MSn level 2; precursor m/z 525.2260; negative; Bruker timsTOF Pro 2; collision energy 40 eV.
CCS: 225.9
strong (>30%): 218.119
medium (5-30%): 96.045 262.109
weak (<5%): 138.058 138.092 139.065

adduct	[2M-H]-
formula	C14H17NO4
rdbe	7
name	5-{[2-(cyclohex-1-en-1-yl)acetamido]methyl}furan-2-carboxylic acid
smiles	O=C(CC1=CCCCC1)NCc1ccc(C(=O)O)o1
